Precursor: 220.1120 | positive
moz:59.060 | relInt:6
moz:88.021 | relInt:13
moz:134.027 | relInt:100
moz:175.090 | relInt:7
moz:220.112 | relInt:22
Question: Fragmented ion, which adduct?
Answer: [M+H]+
Question: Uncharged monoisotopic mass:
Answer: 219.1041
Question: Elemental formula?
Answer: C8H17N3O2S
Question: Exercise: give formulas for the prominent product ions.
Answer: 175.090 C7H15N2OS+; 134.027 C4H8NO2S+; 88.021 C3H6NS+; 59.060 C2H7N2+
Question: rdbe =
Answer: 2
Question: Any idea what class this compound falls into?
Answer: Carboxylic acids and derivatives
Question: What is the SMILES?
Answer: CC(N)=NCCSCCC(N)C(=O)O
Question: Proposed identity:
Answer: (2S)-2-amino-4-[2-(ethanimidoylamino)ethylsulfanyl]butanoic acid
Question: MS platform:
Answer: Orbitrap ID-X
Question: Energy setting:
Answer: 20% (normalized)
